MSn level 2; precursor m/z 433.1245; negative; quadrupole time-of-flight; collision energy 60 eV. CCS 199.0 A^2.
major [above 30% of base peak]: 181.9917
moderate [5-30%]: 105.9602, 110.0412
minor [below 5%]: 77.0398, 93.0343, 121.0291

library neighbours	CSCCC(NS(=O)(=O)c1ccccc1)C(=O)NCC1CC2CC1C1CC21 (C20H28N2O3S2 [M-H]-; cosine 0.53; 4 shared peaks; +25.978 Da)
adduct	[M-H]-
formula	C21H23FN2O5S
rdbe	11
smiles	CCOC(=O)c1ccccc1S(=O)(=O)N1CCC(C(=O)Nc2ccc(F)cc2)CC1
name	ethyl 2-({4-[(4-fluorophenyl)carbamoyl]piperidin-1-yl}sulfonyl)benzoate
